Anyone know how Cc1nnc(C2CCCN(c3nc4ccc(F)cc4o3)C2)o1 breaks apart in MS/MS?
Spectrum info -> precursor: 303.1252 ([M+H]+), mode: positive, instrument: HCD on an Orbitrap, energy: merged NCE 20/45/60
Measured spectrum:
303.1252:100 261.1147:3 219.0928:6 191.0615:8 165.0459:4
151.0864:87 123.0915:3 110.0598:3 82.0650:6 67.0541:7
65.0385:2
